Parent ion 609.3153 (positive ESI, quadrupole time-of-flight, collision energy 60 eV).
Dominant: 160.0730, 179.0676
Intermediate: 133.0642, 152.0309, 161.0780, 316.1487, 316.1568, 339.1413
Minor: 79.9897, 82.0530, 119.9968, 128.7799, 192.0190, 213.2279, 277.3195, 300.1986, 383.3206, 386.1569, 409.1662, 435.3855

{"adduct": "[2M+Na]+", "formula": "C16H23NO4", "groups": "carboxylic acid, amide, benzene ring", "smiles": "CCOc1ccccc1NC(=O)CC(C)(C(=O)O)C(C)C"}
